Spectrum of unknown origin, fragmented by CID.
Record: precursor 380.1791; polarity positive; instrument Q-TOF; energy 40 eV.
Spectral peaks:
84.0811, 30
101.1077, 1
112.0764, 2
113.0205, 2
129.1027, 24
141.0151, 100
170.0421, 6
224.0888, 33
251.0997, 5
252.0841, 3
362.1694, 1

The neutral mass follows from [M+H]+ as 380.1791 - 1.0073 = 379.1718 Da.
77 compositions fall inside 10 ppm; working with C19H23F2N3O3 (+2.8 ppm; RDBE 9).
Working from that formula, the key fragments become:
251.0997 C13H13F2N2O+, loss of C6H11NO2
224.0888 C12H12F2NO+, loss of C7H12N2O2
170.0421 C8H6F2NO+, loss of C11H18N2O2
141.0151 C7H3F2O+, loss of C12H21N3O2
129.1027 C6H13N2O+, loss of C13H11F2NO2
84.0811 C5H10N+, loss of C14H14F2N2O3; tetrahydropyridinium (piperidine type)
Fragmentation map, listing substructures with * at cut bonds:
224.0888 *C1CCN(C(=O)c2ccc(F)cc2F)CC1
141.0151 *C(=O)c1ccc(F)cc1F
129.1027 *NC1CCCCNC1=O
84.0811 *C1CCN(*)CC1
Our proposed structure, C1CCC(NC(=O)C2CCN(C(=O)c3ccc(F)cc3F)CC2)C(=O)NC1, matches the formula C19H23F2N3O3.
